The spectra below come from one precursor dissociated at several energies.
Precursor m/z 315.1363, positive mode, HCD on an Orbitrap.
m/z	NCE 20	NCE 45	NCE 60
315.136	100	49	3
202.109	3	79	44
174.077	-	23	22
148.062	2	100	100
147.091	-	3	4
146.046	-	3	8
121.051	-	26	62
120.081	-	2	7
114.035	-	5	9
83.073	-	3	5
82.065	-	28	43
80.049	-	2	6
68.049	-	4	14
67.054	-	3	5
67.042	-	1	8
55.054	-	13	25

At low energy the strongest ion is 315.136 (C15H16FN6O+), but at high energy 148.062 (C6H6N5+) outgrows it.
ADDUCT	[M+H]+
FRAGMENTS	202.109 C10H12N5+, 174.077 C8H8N5+, 148.062 C6H6N5+, 121.051 C5H5N4+, 82.065 C5H8N+, 68.049 C4H6N+, 55.054 C4H7+
FORMULA	C15H15FN6O
SMILES	Fc1ccc(OCC2CCN(c3ccc4nncn4n3)C2)nc1
